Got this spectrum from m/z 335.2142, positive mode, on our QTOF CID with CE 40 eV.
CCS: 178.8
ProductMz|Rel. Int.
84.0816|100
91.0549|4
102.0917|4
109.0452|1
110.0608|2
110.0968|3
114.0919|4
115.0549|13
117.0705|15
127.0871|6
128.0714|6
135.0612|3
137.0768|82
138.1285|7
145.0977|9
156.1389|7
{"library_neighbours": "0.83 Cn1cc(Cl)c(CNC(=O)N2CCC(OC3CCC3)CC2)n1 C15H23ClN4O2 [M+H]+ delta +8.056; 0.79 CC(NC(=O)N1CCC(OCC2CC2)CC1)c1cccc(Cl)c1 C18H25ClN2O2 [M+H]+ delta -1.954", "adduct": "[M+H]+", "candidate_formulas": "C21H31ClO (+1.7 ppm), C19H27FN2O2 (+3.8 ppm), C16H31FN2O2S (-6.3 ppm), C16H28F6 (-7.8 ppm), C12H24F2N8O (+8.4 ppm); 21 CHNOPSFCl formulas within 10 ppm", "formula": "C19H27FN2O2", "diagnostic_ions": "84.0816 = tetrahydropyridinium (piperidine type)", "smiles": "Cc1cc(C(C)NC(=O)N2CCCC(OC3CCC3)C2)ccc1F"}
